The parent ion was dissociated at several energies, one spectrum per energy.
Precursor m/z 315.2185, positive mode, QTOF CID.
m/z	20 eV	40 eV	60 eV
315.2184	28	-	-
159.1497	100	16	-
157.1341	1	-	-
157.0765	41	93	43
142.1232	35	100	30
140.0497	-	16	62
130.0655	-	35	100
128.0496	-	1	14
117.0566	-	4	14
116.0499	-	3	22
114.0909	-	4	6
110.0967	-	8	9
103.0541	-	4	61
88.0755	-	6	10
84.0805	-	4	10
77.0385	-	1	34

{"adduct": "[M+H]+", "fragments": "159.1497 C8H19N2O+; 157.0765 C10H9N2+; 142.1232 C8H16NO+; 140.0497 C10H6N+; 128.0496 C9H6N+; 88.0755 C4H10NO+; 77.0385 C6H5+", "formula": "C18H26N4O", "name": "1-(2-methoxyethyl)-N-[(3-phenyl-1H-pyrazol-4-yl)methyl]piperidin-4-amine", "smiles": "COCCN1CCC(NCc2c[nH]nc2-c2ccccc2)CC1"}
